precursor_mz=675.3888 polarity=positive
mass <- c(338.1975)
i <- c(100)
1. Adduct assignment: [2M+H]+
2. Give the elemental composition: C19H23N5O
3. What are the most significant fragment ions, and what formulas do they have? 338.1975 C19H24N5O+
4. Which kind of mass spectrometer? Bruker timsTOF Pro 2
5. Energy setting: 20 eV
6. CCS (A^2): 259.8
